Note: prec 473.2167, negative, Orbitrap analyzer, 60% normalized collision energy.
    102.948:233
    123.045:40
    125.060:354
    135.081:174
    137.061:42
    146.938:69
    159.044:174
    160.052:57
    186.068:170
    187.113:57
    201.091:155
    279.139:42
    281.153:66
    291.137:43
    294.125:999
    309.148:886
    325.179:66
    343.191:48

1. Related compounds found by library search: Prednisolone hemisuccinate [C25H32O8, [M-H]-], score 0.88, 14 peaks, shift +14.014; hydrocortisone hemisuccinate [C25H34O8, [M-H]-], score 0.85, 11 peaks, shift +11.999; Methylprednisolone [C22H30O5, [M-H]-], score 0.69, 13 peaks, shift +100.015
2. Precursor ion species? [M-H]-
3. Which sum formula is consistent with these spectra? C26H34O8
4. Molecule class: Pregnane steroids
5. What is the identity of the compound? Methylprednisolone hemisuccinate
6. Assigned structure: C12CC(C)C3=CC(=O)C=CC3(C)C1C(O)CC1(C)C2CCC1(O)C(=O)COC(=O)CCC(=O)O
